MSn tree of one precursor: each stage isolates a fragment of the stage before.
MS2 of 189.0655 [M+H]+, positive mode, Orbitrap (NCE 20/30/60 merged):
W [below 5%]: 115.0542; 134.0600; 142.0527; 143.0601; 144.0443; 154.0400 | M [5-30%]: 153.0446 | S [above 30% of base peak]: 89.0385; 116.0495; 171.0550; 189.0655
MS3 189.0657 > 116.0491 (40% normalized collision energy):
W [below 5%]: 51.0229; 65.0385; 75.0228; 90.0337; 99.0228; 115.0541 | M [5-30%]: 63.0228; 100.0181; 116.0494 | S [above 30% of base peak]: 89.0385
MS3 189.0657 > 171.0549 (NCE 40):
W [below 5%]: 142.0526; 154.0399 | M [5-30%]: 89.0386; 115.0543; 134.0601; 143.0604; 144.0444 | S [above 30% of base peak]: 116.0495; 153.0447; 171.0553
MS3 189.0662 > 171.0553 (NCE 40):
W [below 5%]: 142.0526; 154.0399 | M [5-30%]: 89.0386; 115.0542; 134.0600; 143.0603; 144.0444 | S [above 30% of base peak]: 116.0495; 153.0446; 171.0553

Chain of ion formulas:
C10H9N2O2+ -(H2O)-> C10H7N2O+
C10H9N2O2+ -(H2O)-> C10H7N2O+
Proposed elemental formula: C10H8N2O2. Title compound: 2-(1H-pyrazol-4-yl)benzoic acid. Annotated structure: O=C(O)c1ccccc1-c1cn[nH]c1.
